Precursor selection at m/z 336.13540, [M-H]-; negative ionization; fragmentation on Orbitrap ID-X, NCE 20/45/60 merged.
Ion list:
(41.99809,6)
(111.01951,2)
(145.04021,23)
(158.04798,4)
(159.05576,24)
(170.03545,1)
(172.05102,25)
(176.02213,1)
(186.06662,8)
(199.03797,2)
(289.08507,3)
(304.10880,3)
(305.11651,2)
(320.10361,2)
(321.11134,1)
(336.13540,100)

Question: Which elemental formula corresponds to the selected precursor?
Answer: C19H18N3O3-
Question: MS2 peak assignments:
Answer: 186.06662 C10H8N3O-, 172.05102 C9H6N3O-, 159.05576 C9H7N2O-, 158.04798 C9H6N2O-, 145.04021 C8H5N2O-, 41.99809 CNO-
Question: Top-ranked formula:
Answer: C19H19N3O3
Question: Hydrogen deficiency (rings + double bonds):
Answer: 12
Question: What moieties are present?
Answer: amide; methoxy; benzene ring; pyrimidine
Question: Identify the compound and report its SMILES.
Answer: COCc1cccc(C(=O)N(C)Cc2nc(=O)c3ccccc3[nH]2)c1
